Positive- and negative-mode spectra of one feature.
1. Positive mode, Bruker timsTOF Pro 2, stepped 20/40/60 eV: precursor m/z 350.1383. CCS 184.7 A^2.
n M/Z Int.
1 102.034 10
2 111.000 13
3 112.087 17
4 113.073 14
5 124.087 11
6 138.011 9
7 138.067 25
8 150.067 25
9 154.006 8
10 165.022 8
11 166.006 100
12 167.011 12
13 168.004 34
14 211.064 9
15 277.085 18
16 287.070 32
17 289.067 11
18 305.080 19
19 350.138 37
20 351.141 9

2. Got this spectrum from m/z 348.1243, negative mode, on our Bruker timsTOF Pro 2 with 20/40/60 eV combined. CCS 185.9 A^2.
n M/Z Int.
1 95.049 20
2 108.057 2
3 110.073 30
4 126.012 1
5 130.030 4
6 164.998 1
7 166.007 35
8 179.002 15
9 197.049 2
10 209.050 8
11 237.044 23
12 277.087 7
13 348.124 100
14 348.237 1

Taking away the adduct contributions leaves 349.1310 from 350.1383 as [M+H]+; 349.1316 from 348.1243 as [M-H]-.
FORMULA: C16H20ClN5O2
FRAGMENTS: from the [M-H]- precursor, 237.044 C11H10ClN2O2-, 209.050 C10H10ClN2O-, 179.002 C8H4ClN2O-, 166.007 C8H5ClNO-, 110.073 C5H8N3-
SMILES: CCNC(=O)c1ccc(Cl)cc1NCC(=O)Nc1cc(C)nn1C
